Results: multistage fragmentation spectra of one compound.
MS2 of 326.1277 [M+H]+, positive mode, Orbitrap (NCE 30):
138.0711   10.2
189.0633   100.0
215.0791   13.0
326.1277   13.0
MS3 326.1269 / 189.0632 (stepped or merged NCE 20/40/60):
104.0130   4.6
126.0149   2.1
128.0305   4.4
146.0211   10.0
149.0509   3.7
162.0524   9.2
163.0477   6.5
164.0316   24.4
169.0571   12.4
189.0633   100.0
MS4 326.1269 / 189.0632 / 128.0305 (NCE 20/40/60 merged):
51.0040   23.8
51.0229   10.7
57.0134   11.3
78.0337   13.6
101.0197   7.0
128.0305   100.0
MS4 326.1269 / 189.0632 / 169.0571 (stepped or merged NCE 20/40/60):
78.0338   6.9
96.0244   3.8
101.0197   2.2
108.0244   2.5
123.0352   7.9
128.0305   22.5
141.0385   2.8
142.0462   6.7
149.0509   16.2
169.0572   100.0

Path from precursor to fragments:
C16H16F4N3+, minus C8H8FN gives C8H8F3N2+, minus C2H4FN gives C6H4F2N+
C16H16F4N3+, minus C8H8FN gives C8H8F3N2+, minus FH gives C8H7F2N2+
1. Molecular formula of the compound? C16H15F4N3
2. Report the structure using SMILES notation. Fc1ccccc1N1CCN(c2cc(C(F)(F)F)ccn2)CC1
